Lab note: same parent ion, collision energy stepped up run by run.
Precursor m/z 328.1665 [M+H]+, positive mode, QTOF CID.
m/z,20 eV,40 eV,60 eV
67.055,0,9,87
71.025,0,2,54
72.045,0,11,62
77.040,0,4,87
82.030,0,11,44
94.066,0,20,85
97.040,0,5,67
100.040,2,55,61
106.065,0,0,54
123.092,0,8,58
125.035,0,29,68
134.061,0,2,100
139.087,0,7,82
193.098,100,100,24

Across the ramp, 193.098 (C10H13N2O2+) is the base peak at the low end and 134.061 (C8H8NO+) at the high end.
FRAGMENTS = 193.098 C10H13N2O2+, 139.087 C7H11N2O+, 134.061 C8H8NO+, 125.035 C5H5N2O2+, 123.092 C7H11N2+, 106.065 C7H8N+, 100.040 C4H6NO2+, 97.040 C4H5N2O+
FORMULA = C18H21N3O3
NAME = 3-(5-cyclopentyl-1,3,4-oxadiazol-2-yl)-1-(3,4-dihydro-2H-1,4-benzoxazin-4-yl)propan-1-one
SMILES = O=C(CCc1nnc(C2CCCC2)o1)N1CCOc2ccccc21
